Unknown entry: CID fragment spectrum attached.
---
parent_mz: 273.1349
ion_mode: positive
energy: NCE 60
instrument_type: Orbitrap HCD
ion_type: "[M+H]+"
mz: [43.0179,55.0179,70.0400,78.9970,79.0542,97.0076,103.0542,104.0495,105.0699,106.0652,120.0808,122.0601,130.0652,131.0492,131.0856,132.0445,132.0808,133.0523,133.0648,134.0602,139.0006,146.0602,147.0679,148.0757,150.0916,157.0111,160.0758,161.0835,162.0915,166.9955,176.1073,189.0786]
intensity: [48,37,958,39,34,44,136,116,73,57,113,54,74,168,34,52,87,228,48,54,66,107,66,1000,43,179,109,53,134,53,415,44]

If [M+H]+ is correct, the neutral compound is 273.1349 - 1.0073 = 272.1276 Da.
Within 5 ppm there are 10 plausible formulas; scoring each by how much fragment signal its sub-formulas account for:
C14H16N4O2 +1.1 ppm, 93%
C11H17FN4O3 -3.1 ppm, 81%
C12H21N2O3P -5.0 ppm, 61%
Formula C14H16N4O2 matches the most product ion signal (+1.1 ppm, 9 rings plus double bonds).
Diagnostic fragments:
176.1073 C11H14NO+, loss of C3H3N3O
162.0915 C10H12NO+, loss of C4H5N3O
148.0757 C9H10NO+, loss of C5H7N3O
133.0523 C8H7NO+, loss of C6H10N3O
131.0492 C9H7O+, loss of C5H10N4O
120.0808 C8H10N+, loss of C6H7N3O2
104.0495 C7H6N+, loss of C7H11N3O2
103.0542 C8H7+, loss of C6H10N4O2
70.0400 C2H4N3+, loss of C12H13NO2
Rough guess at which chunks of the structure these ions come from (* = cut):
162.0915 *C(=O)N1CCCc2cccc(*)c21
148.0757 *N1CCCc2cccc(O)c21
131.0492 *CCCc1cccc(O)c1*
70.0400 *n1cncn1
It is 1-(8-hydroxy-1,2,3,4-tetrahydroquinolin-1-yl)-2-(1H-1,2,4-triazol-1-yl)propan-1-one, C14H16N4O2; SMILES string CC(C(=O)N1CCCc2cccc(O)c21)n1cncn1.
